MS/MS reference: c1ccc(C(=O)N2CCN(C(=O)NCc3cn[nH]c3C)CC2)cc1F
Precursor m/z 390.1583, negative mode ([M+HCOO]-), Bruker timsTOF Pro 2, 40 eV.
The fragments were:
**above 30% of base peak** 207.0940
**5-30%** 301.1444 / 95.0302
**below 5%** 138.0350 / 111.0569 / 93.0448
CCS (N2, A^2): 196.2
